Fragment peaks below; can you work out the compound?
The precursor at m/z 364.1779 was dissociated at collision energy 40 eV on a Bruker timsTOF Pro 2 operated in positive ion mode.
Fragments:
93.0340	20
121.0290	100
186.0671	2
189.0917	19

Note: [M+H]+ assumed; M = 364.1779 - 1.0073 = 363.1706 Da.
Mass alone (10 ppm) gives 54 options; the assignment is C20H21N5O2, error +3.0 ppm, RDBE 13.
Diagnostic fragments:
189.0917 C12H13O2+, loss of C8H9N5
121.0290 C7H5O2+, loss of C13H17N5
93.0340 C6H5O+, loss of C14H17N5O
Pieces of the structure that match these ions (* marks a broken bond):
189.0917 *C(=O)c1cccc(OC2CCCC2)c1
121.0290 *Oc1cccc(C(*)=O)c1
93.0340 *Oc1cccc(*)c1
Compound: 3-(cyclopentyloxy)-N-[1-(6-methylpyridazin-3-yl)-1H-pyrazol-5-yl]benzamide. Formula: C20H21N5O2. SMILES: c1cnn(-c2ccc(C)nn2)c1NC(=O)c1cccc(OC2CCCC2)c1.
